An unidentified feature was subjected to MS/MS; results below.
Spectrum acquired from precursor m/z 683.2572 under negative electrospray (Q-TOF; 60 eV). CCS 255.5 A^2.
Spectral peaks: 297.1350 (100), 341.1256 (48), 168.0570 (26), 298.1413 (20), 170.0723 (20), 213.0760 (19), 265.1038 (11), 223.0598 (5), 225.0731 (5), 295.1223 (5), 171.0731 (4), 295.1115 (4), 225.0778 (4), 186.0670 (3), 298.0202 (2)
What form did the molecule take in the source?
[2M-H]-
Predicted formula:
C17H18N4O4
Can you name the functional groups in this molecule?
carboxylic acid, amide, methoxy, aniline nitrogen, benzene ring, pyrrolidine
Proposed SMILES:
COC1(C(=O)O)CCN(C(=O)c2cccc(Nc3cnccn3)c2)C1
